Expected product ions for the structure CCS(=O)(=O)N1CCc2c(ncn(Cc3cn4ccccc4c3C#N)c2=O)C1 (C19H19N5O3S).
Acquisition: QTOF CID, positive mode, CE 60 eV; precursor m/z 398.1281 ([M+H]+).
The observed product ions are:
s (> 30 %):
155.0611
m (5–30 %):
128.0502 / 129.0490
w (≤ 5 %):
78.0340 / 101.0393 / 153.0447
